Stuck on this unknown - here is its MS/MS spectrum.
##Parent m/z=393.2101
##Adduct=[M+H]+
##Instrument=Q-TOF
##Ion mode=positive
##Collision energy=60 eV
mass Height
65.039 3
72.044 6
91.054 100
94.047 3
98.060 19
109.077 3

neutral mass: 392.2024
precursor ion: C20H27F2N4O2+
fragments: 98.060 C5H8NO+; 91.054 C7H7+; 72.044 C3H6NO+
diagnostic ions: 91.054 = benzyl/tropylium
formula: C20H26F2N4O2
rdbe: 9
groups: amide, tertiary amine, benzene ring, morpholine, pyrazole
smiles: Cc1nn(Cc2ccccc2)c(C)c1C1COCCN1CC(=O)NCC(F)F
